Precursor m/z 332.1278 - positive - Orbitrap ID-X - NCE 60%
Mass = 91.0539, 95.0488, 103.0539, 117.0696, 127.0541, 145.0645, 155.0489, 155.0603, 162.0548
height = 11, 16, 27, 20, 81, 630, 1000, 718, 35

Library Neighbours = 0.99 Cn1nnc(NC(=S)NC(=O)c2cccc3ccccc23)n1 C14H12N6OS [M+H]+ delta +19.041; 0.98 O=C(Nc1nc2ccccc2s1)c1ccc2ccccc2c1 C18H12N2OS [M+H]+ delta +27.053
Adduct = [M+H]+
Neutral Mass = 331.1208
Formula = C21H17NO3
Smiles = c1ccc2c(c1)N(C)C(=O)C2(O)CC(=O)c1cccc2ccccc12
